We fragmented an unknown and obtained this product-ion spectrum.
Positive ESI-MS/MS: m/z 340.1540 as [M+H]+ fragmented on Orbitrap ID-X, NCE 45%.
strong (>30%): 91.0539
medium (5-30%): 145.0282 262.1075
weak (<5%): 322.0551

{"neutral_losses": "C6H6 (benzene) to 262.1075", "formula": "C20H21NO4", "smiles": "CCOC(=O)COc1cccc2c1CCN(Cc1ccccc1)C2=O"}
